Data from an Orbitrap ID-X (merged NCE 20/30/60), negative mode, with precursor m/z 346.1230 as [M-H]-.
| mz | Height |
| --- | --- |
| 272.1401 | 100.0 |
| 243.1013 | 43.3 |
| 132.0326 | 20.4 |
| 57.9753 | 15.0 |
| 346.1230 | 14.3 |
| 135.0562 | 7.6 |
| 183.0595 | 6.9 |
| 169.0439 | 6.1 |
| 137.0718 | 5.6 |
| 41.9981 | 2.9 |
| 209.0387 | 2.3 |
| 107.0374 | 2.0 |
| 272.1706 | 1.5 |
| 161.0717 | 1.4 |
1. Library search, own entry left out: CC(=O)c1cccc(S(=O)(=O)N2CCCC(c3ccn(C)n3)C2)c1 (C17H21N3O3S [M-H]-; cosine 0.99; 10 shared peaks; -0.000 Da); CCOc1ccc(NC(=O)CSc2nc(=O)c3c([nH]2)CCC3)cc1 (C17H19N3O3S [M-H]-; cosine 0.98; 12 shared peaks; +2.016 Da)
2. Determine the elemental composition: C17H21N3O3S
3. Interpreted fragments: 183.0595 C8H11N2OS-, 169.0439 C7H9N2OS-, 137.0718 C7H9N2O-, 135.0562 C7H7N2O-, 57.9753 CNS-
4. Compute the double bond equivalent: 9
5. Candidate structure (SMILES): c1(=O)cc(CCC)[nH]c(SCC(=O)Nc2ccc(OCC)cc2)n1
